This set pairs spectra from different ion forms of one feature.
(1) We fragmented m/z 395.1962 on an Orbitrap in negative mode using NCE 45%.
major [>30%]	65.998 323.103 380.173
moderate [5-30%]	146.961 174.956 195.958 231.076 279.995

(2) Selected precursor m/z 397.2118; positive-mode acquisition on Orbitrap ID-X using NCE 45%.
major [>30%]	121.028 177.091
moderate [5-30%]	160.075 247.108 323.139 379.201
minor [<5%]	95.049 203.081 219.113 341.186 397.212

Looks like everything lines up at 396.2035 from 395.1962 as [M-H]-; 396.2045 from 397.2118 as [M+H]+ neutral.
- Molecular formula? C23H28N2O4
- Give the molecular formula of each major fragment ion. from the [M+H]+ precursor, 379.201 C23H27N2O3+; 323.139 C19H19N2O3+; 247.108 C13H15N2O3+; 177.091 C11H13O2+; 121.028 C7H5O2+
- Please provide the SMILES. CCCCOc1ccc(C(=O)Nc2ccc(OC)c(N3CCCCC3=O)c2)cc1
